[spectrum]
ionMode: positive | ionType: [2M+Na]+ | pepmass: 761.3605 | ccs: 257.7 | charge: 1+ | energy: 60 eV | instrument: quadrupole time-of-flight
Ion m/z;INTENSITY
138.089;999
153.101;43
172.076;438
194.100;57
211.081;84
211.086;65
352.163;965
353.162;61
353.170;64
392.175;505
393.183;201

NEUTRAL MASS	369.1864
FORMULA	C18H25F2N3O3
FRAGMENTS	392.175 C18H25F2N3NaO3+; 153.101 C8H13N2O+; 138.089 C6H13NNaO+
GROUPS	alcohol; aniline nitrogen; urea; benzene ring; pyrrolidine
SMILES	CC1CCN(C(=O)NC2CCN(c3ccccc3OC(F)F)C2)C1CO
NAME	N-{1-[2-(difluoromethoxy)phenyl]pyrrolidin-3-yl}-2-(hydroxymethyl)-3-methylpyrrolidine-1-carboxamide
